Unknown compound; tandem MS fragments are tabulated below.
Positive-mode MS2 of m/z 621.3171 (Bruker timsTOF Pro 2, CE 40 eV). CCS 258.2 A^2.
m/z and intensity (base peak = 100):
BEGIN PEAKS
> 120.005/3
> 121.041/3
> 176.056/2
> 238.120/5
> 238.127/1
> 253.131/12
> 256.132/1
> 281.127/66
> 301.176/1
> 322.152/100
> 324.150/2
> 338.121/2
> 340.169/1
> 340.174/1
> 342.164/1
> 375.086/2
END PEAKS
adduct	[2M+Na]+
neutral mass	299.1634
fragments	322.152 C17H21N3NaO2+, 121.041 C6H5N2O+
formula	C17H21N3O2
rdbe	9
groups	urea, benzene ring
smiles	Cc1ccccc1CC1CN(C(=O)Nc2c(C)noc2C)C1
